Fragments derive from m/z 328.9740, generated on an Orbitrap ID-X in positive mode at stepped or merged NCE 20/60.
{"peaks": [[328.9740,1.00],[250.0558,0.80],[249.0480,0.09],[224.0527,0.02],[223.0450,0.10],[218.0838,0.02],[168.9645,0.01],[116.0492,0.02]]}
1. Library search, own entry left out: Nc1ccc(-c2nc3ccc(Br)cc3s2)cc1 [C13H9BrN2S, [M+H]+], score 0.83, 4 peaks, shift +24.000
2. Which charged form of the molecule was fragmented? [M+H]+
3. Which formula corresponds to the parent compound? C15H9BrN2S
4. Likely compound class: Organoheterocyclic compounds / Azoles
5. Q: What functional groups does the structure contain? benzene ring, imidazole, thiazole, aryl bromide
6. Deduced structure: c1cc(-c2cn3c(n2)sc2ccccc23)ccc1Br
